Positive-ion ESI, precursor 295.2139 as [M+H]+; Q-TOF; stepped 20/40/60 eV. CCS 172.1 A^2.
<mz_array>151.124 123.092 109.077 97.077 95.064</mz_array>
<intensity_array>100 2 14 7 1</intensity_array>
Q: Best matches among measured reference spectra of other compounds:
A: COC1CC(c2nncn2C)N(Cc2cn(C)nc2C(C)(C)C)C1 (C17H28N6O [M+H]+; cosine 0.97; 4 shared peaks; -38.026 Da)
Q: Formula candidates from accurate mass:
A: C8H26N10S (+1.2 ppm), C14H31ClN2O2 (-2.7 ppm), C15H26N4O2 (+3.6 ppm), C8H23FN10O (+8.8 ppm); 10 CHNOPSFCl formulas within 10 ppm
Q: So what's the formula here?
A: C15H26N4O2
Q: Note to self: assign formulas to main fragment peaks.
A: 151.124 C9H15N2+; 109.077 C6H9N2+; 97.077 C5H9N2+
Q: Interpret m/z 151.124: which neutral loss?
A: C6H12N2O2
Q: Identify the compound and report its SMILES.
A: CN(CCN1CCOC1=O)Cc1cn(C)nc1C(C)(C)C
